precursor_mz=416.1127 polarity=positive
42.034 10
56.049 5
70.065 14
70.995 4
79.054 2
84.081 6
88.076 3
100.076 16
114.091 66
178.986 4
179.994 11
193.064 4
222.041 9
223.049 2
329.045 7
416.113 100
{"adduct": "[M+H]+", "formula": "C17H25N3O3S3", "precursor_ion": "C17H26N3O3S3+", "smiles": "CC(C)Cc1csc(-c2csc(S(=O)(=O)NCCN3CCOCC3)c2)n1", "name": "4-[4-(2-METHYLPROPYL)-1,3-THIAZOL-2-YL]-N-[2-(MORPHOLIN-4-YL)ETHYL]THIOPHENE-2-SULFONAMIDE", "instrument": "Orbitrap ID-X, MSn scans merged into one pseudo-MS2", "collision_energy": "NCE 20/40/45/60 merged"}
